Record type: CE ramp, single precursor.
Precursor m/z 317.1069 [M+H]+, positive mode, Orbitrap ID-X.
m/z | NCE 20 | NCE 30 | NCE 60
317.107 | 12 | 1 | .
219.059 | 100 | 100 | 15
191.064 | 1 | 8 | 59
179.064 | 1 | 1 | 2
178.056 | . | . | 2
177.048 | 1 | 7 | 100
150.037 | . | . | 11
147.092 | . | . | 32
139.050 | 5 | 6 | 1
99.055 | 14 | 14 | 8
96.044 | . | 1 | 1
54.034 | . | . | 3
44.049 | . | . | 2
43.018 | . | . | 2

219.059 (C11H11N2OS+) dominates at low energy and 177.048 (C9H9N2S+) at high energy.
1. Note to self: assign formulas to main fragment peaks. 219.059 C11H11N2OS+, 191.064 C10H11N2S+, 177.048 C9H9N2S+, 147.092 C9H11N2+, 99.055 C4H7N2O+
2. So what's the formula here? C15H16N4O2S
3. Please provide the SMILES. Cc1cc(NC(=O)CSc2nc3cc(C)c(C)cc3[nH]2)no1
